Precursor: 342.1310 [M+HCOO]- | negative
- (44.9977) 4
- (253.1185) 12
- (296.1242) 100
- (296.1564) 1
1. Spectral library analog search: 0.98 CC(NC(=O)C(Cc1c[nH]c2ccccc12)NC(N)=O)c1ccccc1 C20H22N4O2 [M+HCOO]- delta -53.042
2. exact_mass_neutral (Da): 297.1325
3. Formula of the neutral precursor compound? C13H19N3O5
4. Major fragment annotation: 296.1242 C13H18N3O5-; 253.1185 C12H17N2O4-
5. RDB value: 6
6. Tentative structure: n1c(NC(=O)C(C)C)ccn(C2CC(O)C(CO)O2)c1=O
7. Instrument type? Orbitrap ID-X
8. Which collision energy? NCE 20%
